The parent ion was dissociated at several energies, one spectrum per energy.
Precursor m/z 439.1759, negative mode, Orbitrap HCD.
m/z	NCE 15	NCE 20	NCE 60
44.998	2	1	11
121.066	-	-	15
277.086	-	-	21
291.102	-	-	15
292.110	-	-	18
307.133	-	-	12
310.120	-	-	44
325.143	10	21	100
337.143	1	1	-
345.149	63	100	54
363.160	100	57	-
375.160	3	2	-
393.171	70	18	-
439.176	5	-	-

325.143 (C20H21O4-) becomes the base peak at high energy, while 363.160 (C20H24FO5-) holds that role at low energy.
{"adduct": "[M+HCOO]-", "fragments": "393.171 C21H26FO6-, 363.160 C20H24FO5-, 345.149 C20H22FO4-, 325.143 C20H21O4-, 310.120 C19H18O4-, 307.133 C20H19O3-, 292.110 C19H16O3-, 121.066 C8H9O-", "formula": "C21H27FO6", "class": "Hydroxysteroids", "name": "triamcinolone", "smiles": "OC1CC2C3CCC4=CC(=O)C=CC4(C)C3(F)C(O)CC2(C)C1(O)C(=O)CO"}
